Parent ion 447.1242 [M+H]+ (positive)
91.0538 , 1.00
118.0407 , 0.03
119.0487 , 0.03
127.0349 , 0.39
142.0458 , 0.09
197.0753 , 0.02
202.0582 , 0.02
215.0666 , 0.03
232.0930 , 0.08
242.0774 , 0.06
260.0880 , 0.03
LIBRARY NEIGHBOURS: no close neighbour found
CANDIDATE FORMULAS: C22H15F5N4O (+0.7 ppm), C12H24F5N4O4PS (-1.5 ppm), C14H28ClF4N2O3PS (-3.1 ppm); 158 CHNOPSFCl formulas within 5 ppm
FORMULA: C22H15F5N4O
SMILES: O=C(NCc1ccc(F)cc1F)c1ccc(Cn2c(C(F)(F)F)nc3cccnc32)cc1
NAME: N-[(2,4-DIFLUOROPHENYL)METHYL]-4-{[2-(TRIFLUOROMETHYL)-3H-IMIDAZO[4,5-B]PYRIDIN-3-YL]METHYL}BENZAMIDE
INSTRUMENT: Orbitrap ID-X
COLLISION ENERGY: 60% (normalized)
